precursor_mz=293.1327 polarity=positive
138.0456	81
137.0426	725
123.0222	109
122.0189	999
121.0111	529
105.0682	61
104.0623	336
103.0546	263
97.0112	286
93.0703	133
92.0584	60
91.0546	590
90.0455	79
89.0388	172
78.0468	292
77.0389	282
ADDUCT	[M+H]+
FORMULA	C15H20N2O2S
FRAGMENTS	137.0426 C8H9S+, 122.0189 C7H6S+, 91.0546 C7H7+
GROUPS	amide; thioether; benzene ring; piperazine
SMILES	CSc1ccc(C)c(C(=O)N2CCN(C(C)=O)CC2)c1
NAME	1-{4-[2-methyl-5-(methylsulfanyl)benzoyl]piperazin-1-yl}ethan-1-one
INSTRUMENT	Bruker timsTOF Pro 2
COLLISION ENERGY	60 eV
CCS	171.4
